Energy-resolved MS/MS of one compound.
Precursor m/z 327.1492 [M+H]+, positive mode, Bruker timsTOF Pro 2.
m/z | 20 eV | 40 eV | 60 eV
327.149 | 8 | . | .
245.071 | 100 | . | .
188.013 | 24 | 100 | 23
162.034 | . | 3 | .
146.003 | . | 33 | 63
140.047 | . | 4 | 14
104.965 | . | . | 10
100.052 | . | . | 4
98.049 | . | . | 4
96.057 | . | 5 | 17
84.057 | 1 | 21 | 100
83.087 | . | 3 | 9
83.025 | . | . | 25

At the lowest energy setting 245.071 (C8H13N4O3S+) is the base peak; at the highest, 84.057 (C3H6N3+) is.
Question: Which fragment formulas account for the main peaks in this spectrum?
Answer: 245.071 C8H13N4O3S+, 146.003 C3H4N3O2S+, 96.057 C4H6N3+, 84.057 C3H6N3+
Question: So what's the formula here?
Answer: C14H22N4O3S
Question: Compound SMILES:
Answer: Cc1nnc(S(=O)(=O)CC(=O)NC2CC2)n1C1CCCCC1
Question: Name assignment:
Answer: 2-[(4-cyclohexyl-5-methyl-4H-1,2,4-triazol-3-yl)sulfonyl]-N-cyclopropylacetamide
